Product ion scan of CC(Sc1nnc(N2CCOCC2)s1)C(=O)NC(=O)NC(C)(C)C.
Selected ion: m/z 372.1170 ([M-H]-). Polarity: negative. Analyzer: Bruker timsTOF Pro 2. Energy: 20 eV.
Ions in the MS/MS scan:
Low abundance (≤ 5 %): 89.947
Less abundant (5–30 %): 154.009 [C5H4N3OS-],202.012 [C6H8N3OS2-]
Abundant (> 30 %): 185.980 [C5H4N3OS2-],273.049 [C9H13N4O2S2-]
CCS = 191.0
